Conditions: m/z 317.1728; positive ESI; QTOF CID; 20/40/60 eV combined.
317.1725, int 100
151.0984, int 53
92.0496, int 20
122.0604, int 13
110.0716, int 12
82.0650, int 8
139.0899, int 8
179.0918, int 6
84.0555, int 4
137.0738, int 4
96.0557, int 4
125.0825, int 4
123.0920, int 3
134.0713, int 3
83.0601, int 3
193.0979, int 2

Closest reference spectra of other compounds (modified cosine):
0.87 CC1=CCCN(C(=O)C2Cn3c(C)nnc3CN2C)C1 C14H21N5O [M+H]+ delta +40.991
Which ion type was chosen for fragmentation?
[M+H]+
What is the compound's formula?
C15H20N6O2
Peak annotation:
151.0984 C7H11N4+, 122.0604 C7H8NO+, 92.0496 C6H6N+
Name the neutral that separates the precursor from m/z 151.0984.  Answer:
C8H10N2O2
Note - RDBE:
9
Structure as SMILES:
COc1ccc(CNC(=O)C2Cn3c(C)nnc3CN2C)nc1
